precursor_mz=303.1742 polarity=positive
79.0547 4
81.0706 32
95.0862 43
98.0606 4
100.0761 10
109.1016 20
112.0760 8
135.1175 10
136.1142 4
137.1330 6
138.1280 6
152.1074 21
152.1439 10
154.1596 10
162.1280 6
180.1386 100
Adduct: [M+H]+
Candidate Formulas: C22H22O (-0.5 ppm), C14H26N2O3S (+1.7 ppm), C19H23FO2 (-4.3 ppm), C11H25ClF2N4O (-5.2 ppm), C12H23FN6S (-6.5 ppm); 19 CHNOPSFCl formulas within 10 ppm
Formula: C14H26N2O3S
Fragments: 180.1386 C11H18NO+; 152.1439 C10H18N+; 152.1074 C9H14NO+; 135.1175 C10H15+; 109.1016 C8H13+; 100.0761 C5H10NO+; 95.0862 C7H11+; 81.0706 C6H9+
Smiles: CS(=O)(=O)CCNC(=O)N1CCC2(CCCCC2)CC1
Instrument: Bruker timsTOF Pro 2
Collision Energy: 40 eV
Ccs: 171.3
